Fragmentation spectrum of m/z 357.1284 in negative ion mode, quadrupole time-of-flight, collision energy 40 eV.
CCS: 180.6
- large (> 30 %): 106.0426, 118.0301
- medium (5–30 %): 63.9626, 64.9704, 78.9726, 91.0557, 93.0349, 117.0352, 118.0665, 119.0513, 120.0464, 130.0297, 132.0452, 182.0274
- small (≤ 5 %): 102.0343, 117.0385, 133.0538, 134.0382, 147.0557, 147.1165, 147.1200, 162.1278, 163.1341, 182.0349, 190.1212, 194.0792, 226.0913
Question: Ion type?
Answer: [M-H]-
Question: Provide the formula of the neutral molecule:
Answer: C19H22N2O3S
Question: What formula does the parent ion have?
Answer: C19H21N2O3S-
Question: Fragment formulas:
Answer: 132.0452 C8H6NO-; 118.0301 C7H4NO-; 64.9704 HO2S-
Question: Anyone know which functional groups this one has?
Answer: sulfonamide, benzene ring
Question: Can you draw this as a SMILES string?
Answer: O=S(=O)(Cc1noc2ccccc12)NC(c1ccccc1C)C(C)C
